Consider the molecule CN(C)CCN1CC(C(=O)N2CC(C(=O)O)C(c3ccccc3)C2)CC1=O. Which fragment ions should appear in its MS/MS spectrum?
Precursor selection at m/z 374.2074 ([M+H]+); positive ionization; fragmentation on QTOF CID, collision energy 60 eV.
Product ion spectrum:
> {72.0805, 36} = C4H10N+
> {82.0647, 379} = C5H8N+
> {91.0544, 31} = C7H7+
> {110.0602, 1000} = C6H8NO+
> {127.0543, 26} = C10H7+
> {128.0622, 38} = C10H8+
> {129.0701, 258} = C10H9+
> {145.0642, 34} = C10H9O+
> {157.0648, 45} = C11H9O+
> {174.0917, 42} = C11H12NO+
> {192.1022, 23} = C11H14NO2+
> {204.1018, 41} = C12H14NO2+
CCS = 191.5
